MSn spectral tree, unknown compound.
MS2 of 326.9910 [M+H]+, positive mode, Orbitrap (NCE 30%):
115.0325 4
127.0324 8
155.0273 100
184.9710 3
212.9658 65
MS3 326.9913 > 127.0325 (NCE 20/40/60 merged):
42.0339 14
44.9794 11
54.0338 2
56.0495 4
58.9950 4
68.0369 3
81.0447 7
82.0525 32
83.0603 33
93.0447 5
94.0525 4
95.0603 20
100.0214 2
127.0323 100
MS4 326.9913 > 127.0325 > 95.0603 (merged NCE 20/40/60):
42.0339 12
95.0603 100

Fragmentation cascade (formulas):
C11H12BrN4OS+ -(C6H5BrN2O)-> C5H7N2S+ -(S)-> C5H7N2+
Which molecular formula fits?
C11H11BrN4OS
Structure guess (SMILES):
Cn1ccnc1SCC(=O)Nc1ccc(Br)cn1
Name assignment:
N-(5-bromopyridin-2-yl)-2-[(1-methyl-1H-imidazol-2-yl)sulfanyl]acetamide
